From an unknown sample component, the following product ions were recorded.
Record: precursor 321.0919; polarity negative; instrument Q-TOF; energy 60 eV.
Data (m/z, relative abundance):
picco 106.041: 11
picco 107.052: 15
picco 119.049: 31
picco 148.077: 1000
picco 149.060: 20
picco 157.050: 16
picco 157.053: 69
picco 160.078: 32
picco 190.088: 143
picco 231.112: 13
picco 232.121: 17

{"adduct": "[M-H]-", "formula": "C15H18N2O4S", "smiles": "CC(=O)NCc1ccc(C(=O)NC2(C(=O)O)CCSC2)cc1"}
